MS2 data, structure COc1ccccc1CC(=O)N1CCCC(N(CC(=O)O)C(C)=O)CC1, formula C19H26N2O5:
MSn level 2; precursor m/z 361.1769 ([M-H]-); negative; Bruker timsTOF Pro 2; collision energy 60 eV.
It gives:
```text
[106.042, 100.0] C7H6O-
[133.029, 48.8] C8H5O2-
[171.114, 48.4] C8H15N2O2-
[132.021, 31.5] C8H4O2-
[72.045, 18.3] C3H6NO-
[119.050, 4.8] C8H7O-
[188.071, 4.1] C11H10NO2-
[160.040, 3.8] C9H6NO2-
[259.149, 2.9]
[107.050, 2.7] C7H7O-
[147.046, 2.7] C9H7O2-
```
